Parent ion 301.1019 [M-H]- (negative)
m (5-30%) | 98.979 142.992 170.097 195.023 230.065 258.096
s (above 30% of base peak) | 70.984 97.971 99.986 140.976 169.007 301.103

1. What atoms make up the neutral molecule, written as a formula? C16H18N2O2S
2. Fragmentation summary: 169.007 C6H5N2O2S-; 140.976 C4HN2O2S-; 99.986 C3H2NOS-; 97.971 C3NOS-; 70.984 C2HNS-
3. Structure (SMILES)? Cc1cccc(C2CCCN2C(=O)c2csc(=O)[nH]2)c1C
4. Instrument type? Bruker timsTOF Pro 2
5. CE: 40 eV
6. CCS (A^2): 171.4
